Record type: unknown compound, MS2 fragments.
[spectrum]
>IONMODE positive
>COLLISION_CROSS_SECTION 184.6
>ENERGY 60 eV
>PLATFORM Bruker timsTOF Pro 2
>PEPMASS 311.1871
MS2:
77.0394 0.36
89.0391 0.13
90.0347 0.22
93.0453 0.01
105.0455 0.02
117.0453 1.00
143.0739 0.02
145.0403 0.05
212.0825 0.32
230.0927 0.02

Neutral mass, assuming [M+H]+: 311.1871 - 1.0073 = 310.1798 Da.
23 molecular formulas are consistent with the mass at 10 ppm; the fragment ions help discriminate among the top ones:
C18H22N4O +1.5 ppm, 99%
C15H23FN4O2 -2.2 ppm, 82%
C16H27N2O2P -3.8 ppm, 82%
C11H19FN10 +6.5 ppm, 97%
C15H26N4OS -9.4 ppm, 82%
Fragments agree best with C18H22N4O, which has 10 rings plus double bonds and a +1.5 ppm error.
Fragment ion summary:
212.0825 C12H10N3O+, loss of C6H13N
90.0347 C6H4N+, loss of C12H19N3O
77.0394 C6H5+, loss of C12H18N4O; phenyl
Suggested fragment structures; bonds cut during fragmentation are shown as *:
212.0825 *C(=O)c1nc(C2CC2)n(-c2ccccc2)n1
77.0394 *c1ccccc1
Answer: C18H22N4O, CC1(C)CCC1NC(=O)c1nc(C2CC2)n(-c2ccccc2)n1
